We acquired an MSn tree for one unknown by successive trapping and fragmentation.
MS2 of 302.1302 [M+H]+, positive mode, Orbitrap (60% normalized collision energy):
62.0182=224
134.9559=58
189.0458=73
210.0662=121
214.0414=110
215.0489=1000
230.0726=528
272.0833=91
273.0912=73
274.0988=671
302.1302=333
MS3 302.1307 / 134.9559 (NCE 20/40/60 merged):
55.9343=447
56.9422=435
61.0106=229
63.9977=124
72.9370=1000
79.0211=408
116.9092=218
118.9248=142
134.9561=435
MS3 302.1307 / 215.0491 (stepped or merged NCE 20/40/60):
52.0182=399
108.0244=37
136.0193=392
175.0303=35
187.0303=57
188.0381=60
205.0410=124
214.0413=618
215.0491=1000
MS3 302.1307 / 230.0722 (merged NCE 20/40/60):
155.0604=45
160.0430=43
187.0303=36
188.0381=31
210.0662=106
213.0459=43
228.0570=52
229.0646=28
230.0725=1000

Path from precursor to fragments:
C16H17FN3O2+, minus C4H8O gives C12H9FN3O+
Question: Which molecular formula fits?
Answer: C16H16FN3O2
Question: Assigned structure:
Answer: N1(c2cc3c(cc2F)c(=O)c(C#N)cn3CC)CCOCC1
